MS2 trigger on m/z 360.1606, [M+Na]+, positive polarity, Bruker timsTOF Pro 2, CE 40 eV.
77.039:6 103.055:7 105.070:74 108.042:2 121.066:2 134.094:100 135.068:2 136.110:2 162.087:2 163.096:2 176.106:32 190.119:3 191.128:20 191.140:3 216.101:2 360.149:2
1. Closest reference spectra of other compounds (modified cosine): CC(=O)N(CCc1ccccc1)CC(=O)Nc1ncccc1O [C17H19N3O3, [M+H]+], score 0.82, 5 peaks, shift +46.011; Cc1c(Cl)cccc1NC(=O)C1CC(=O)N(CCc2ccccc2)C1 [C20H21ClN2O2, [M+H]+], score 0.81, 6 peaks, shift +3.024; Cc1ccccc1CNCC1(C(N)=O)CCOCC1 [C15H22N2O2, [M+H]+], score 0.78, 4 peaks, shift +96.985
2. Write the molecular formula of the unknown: C18H27NO3S
3. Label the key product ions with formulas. 191.128 C10H18NNaO+, 134.094 C7H13NNa+, 105.070 C8H9+, 103.055 C8H7+, 77.039 C6H5+
4. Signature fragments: 77.039 = phenyl
5. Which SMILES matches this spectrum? Cc1ccccc1CS(=O)(=O)C(C)C(=O)N1CC(C)CC(C)C1
